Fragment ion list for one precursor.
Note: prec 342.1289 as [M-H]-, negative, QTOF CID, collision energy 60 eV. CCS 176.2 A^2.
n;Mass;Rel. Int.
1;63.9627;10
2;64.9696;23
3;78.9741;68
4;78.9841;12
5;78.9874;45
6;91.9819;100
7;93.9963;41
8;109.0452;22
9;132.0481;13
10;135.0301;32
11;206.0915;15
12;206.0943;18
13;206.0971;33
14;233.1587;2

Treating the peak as [M-H]- leaves a neutral of 342.1289 + 1.0073 = 343.1362 Da.
10 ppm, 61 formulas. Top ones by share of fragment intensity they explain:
C15H22FN3O3S -1.2 ppm, 100%
C9H23FN7O2PS +1.8 ppm, 93%
C18H21N3O2S +2.1 ppm, 92%
C10H25N5O4S2 +4.0 ppm, 96%
C12H23F2N3O4S -4.5 ppm, 97%
Scoring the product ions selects C15H22FN3O3S (mass error -1.2 ppm, RDBE 6).
With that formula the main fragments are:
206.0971 C7H16N3O2S-, loss of C8H5FO
93.9963 CH4NO2S-, loss of C14H17FN2O
91.9819 CH2NO2S-, loss of C14H19FN2O
78.9874 CH3O2S-, loss of C14H18FN3O
78.9741 HNO2S-, loss of C15H20FN2O
Match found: C15H22FN3O3S / c1ccc(CC(=O)N2CCN(CCNS(C)(=O)=O)CC2)c(F)c1
